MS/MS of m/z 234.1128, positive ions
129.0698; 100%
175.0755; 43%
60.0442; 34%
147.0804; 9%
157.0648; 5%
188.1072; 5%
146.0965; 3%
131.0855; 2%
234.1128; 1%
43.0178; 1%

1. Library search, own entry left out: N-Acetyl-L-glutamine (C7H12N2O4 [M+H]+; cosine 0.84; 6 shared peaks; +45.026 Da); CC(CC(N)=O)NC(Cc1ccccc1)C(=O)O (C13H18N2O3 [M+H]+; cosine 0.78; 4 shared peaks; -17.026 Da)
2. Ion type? [M+H]+
3. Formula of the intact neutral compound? C13H15NO3
4. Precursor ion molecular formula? C13H16NO3+
5. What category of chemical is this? Benzenoids > Naphthalenes
6. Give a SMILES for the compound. CC(=O)NC1(C(=O)O)CCCc2ccccc21
7. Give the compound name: 1-acetamido-1,2,3,4-tetrahydronaphthalene-1-carboxylic acid
8. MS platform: Orbitrap ID-X
9. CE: 15% (normalized)
